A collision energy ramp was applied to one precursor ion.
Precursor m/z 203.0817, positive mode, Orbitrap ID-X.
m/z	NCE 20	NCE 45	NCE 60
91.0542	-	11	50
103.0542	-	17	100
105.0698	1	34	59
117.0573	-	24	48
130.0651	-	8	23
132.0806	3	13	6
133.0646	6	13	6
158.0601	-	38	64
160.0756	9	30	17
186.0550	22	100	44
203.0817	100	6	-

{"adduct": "[M+H]+", "fragments": "186.0550 C11H8NO2+, 91.0542 C7H7+", "formula": "C11H10N2O2", "smiles": "[nH]1cc(Oc2cccc(C)c2)cnc1=O", "name": "Tolimidone"}
